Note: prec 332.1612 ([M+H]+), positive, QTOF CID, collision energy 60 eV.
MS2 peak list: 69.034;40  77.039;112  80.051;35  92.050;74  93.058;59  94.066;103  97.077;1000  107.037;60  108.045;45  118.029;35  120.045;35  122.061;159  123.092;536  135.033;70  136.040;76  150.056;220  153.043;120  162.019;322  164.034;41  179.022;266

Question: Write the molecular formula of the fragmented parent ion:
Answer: C17H22N3O4+
Question: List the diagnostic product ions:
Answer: 77.039 = phenyl
Question: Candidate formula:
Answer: C17H21N3O4
Question: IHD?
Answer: 9
Question: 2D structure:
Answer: n1c(C)cc(C)n1C(C)CC(=O)Nc1ccc(C(=O)O)cc1OC
